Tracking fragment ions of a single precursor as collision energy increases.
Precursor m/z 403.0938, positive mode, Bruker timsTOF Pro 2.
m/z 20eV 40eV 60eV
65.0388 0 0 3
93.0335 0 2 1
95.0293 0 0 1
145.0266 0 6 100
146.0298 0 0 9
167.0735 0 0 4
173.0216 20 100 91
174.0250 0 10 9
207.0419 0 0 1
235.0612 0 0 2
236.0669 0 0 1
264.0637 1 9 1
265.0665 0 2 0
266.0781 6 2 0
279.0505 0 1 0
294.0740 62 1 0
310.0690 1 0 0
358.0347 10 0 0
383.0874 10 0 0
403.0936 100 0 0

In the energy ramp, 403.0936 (C17H18F3N2O4S+) starts as the base peak and 145.0266 (C7H4F3+) ends as it.
Ion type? [M+H]+. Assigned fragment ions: 294.0740 C15H11F3NO2+, 173.0216 C8H4F3O+, 145.0266 C7H4F3+. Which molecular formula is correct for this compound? C17H17F3N2O4S. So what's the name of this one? N-[3-(dimethylsulfamoyl)-4-methoxyphenyl]-4-(trifluoromethyl)benzamide. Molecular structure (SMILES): COc1ccc(NC(=O)c2ccc(C(F)(F)F)cc2)cc1S(=O)(=O)N(C)C.
